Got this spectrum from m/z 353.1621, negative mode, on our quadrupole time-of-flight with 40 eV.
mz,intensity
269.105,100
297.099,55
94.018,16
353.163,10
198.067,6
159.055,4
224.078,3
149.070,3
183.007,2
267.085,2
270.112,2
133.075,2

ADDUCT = [M-H]-
FORMULA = C19H22N4O3
PRECURSOR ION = C19H21N4O3-
GROUPS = amide; aniline nitrogen; benzene ring; morpholine
SMILES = O=C(Nc1cccc(N2CCOCC2)c1)c1cnc(OCC2CC2)cn1
